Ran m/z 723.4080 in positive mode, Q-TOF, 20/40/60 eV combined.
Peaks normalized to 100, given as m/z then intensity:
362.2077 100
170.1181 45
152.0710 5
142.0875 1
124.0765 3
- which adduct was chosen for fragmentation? [2M+H]+
- Exact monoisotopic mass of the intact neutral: 361.2002
- Candidate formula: C19H27N3O4
- Suggested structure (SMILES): CCOC(=O)C1CCCN(CC(=O)Nc2ccc(C(=O)N(C)C)cc2)C1
